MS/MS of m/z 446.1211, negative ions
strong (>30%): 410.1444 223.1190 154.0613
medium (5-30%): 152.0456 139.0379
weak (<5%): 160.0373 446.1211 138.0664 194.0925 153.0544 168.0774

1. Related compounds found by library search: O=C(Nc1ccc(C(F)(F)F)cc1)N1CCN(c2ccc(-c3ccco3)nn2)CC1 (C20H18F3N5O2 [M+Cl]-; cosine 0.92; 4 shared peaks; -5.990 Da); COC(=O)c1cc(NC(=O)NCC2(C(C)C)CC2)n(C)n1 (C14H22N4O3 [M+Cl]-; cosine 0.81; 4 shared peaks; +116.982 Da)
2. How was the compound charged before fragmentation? [M+Cl]-
3. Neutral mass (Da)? 411.1518
4. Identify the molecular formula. C18H20F3N5O3
5. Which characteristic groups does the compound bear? methoxy; urea; benzene ring; piperazine; pyrimidine; trifluoromethyl
6. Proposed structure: COc1cc(N2CCN(C(=O)Nc3cccc(C(F)(F)F)c3)CC2)nc(OC)n1
7. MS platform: Orbitrap ID-X
8. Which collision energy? NCE 15/20/60 merged
